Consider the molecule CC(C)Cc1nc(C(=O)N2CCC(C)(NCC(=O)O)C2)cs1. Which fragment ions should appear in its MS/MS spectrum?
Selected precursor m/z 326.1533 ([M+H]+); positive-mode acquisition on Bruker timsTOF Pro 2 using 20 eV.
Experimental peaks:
+++ (30-100%): 251.1218 [C13H19N2OS+]	168.0484 [C8H10NOS+]	326.1533 [C15H24N3O3S+]
++ (5-30%): 84.0814 [C5H10N+]
+ (0-5%): 186.0596	280.1483 [C14H22N3OS+]	243.0821
CCS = 176.3
